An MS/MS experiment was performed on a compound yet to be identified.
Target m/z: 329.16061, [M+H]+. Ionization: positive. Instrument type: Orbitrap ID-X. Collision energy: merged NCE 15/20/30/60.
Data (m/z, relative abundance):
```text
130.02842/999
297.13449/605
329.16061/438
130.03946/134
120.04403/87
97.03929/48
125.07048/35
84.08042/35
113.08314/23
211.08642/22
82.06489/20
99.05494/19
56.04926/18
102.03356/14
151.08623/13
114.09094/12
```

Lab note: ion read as [M+H]+, so M = 329.16061 - 1.0073 = 328.1533 Da.
Even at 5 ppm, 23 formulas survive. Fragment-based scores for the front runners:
C17H20N4O3 -0.6 ppm, 94%
C9H22ClFN8O2 -1.5 ppm, 36%
C11H21N8O2P +2.5 ppm, 65%
C10H20N10OS -2.7 ppm, 93%
C10H17FN10O2 +4.1 ppm, 71%
A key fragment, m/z 211.08642, matches C13H11N2O+ derived from C17H20N4O3 and has no counterpart in C10H20N10OS.
Preferred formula C17H20N4O3 -- -0.6 ppm, RDBE 10, strongest fragment support.
Product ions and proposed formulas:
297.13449 C16H17N4O2+, loss of methanol (CH4O)
130.02842 C8H4NO+, loss of C9H17N3O2
125.07048 C6H9N2O+, loss of C11H12N2O2
120.04403 C7H6NO+, loss of C10H15N3O2
97.03929 C4H5N2O+, loss of C13H16N2O2
84.08042 C5H10N+, loss of C12H11N3O3; tetrahydropyridinium (piperidine type)
Which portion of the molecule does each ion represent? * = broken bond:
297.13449 *CCN1C(=O)NC2CN(C(=O)c3cccc(C#N)c3)CCC21
130.02842 *C(=O)c1cccc(C#N)c1
Compound: COCCN1C(=O)NC2CN(C(=O)c3cccc(C#N)c3)CCC21; Formula: C17H20N4O3
